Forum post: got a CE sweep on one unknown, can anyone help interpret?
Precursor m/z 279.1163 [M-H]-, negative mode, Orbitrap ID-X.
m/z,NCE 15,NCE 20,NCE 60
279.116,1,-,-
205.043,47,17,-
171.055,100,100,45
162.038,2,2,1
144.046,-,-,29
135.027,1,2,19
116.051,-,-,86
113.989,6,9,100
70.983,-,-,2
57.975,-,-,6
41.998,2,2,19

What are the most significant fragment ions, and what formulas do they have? 205.043 C10H9N2OS-; 144.046 C9H6NO-; 116.051 C8H6N-; 113.989 C3H2N2OS-; 41.998 CNO-
Candidate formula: C14H20N2O2S
Deduced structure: CC(C)(C)OC(=O)NC(Cc1ccccc1)C(N)=S
